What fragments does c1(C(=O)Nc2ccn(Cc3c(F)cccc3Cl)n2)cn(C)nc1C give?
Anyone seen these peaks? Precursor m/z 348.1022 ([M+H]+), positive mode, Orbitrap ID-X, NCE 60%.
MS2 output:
# s (30-100%)
123.0549 [C6H7N2O+] 143.0055 [C7H5ClF+]
# m (5-30%)
97.0756 [C5H9N2+]
# w (0-5%)
56.0492 146.0523 330.0917 [C16H14ClFN5+]
